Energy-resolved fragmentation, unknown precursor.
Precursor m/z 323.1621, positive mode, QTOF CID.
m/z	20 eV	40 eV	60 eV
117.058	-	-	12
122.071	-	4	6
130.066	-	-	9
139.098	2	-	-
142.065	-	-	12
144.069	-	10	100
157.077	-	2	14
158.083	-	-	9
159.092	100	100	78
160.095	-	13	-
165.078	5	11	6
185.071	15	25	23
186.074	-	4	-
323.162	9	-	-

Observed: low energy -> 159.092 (C10H11N2+) base peak; high energy -> 144.069 (C9H8N2+) base peak.
Adduct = [M+H]+
Fragments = 185.071 C11H9N2O+; 165.078 C7H9N4O+; 159.092 C10H11N2+; 157.077 C10H9N2+; 144.069 C9H8N2+; 142.065 C10H8N+
Formula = C17H18N6O
Smiles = Cc1cc(NC(=O)NC2CCc3ncnn3C2)c2ncccc2c1
